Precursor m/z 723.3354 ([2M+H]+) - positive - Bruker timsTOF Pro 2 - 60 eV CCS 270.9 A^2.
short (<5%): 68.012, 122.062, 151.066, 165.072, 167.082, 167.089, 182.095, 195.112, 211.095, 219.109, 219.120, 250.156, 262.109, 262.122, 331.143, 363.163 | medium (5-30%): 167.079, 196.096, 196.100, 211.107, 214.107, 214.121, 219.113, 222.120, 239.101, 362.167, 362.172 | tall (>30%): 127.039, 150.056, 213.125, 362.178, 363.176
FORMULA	C18H23N3O5
FRAGMENTS	213.125 C10H17N2O3+, 150.056 C8H8NO2+, 127.039 C6H7O3+
RDBE	9
SMILES	COC(=O)C1(C(=O)NC2CCN(C(=O)c3conc3C3CCC3)C2)CC1
